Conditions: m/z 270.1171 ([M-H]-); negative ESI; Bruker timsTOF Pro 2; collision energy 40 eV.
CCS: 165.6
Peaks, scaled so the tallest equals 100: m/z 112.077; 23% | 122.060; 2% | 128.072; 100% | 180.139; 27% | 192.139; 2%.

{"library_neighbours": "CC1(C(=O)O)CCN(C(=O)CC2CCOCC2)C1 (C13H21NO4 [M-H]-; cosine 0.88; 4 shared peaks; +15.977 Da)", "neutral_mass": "271.1242", "formula": "C13H21NO3S", "fragments": "180.139 C11H18NO-; 128.072 C6H10NO2-; 112.077 C6H10NO-", "smiles": "CC1(C(=O)O)CCN(C(=O)CC2CCSCC2)C1"}
